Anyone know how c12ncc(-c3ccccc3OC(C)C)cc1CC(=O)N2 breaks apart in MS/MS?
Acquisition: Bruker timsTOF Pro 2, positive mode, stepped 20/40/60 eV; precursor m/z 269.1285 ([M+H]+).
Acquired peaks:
127.0549 18
133.0527 3
146.0612 4
153.0577 3
154.0658 17
155.0586 4
169.0768 3
170.0608 4
171.0924 3
182.0613 13
197.0715 20
199.0874 25
225.0666 18
226.0738 11
227.0818 34
269.1291 100
